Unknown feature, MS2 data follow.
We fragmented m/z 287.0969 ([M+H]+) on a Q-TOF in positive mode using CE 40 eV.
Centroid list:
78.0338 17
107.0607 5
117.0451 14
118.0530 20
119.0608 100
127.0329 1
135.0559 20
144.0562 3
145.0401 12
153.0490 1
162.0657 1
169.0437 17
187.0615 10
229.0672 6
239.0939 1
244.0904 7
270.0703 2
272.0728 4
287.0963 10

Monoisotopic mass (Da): 286.0888. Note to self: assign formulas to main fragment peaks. 169.0437 C7H9N2OS+; 145.0401 C8H5N2O+; 119.0608 C7H7N2+; 118.0530 C7H6N2+; 117.0451 C7H5N2+. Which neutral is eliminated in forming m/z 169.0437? C7H6N2. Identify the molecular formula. C14H14N4OS. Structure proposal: CCc1nc(NC(=O)c2ccc3nccn3c2)sc1C.
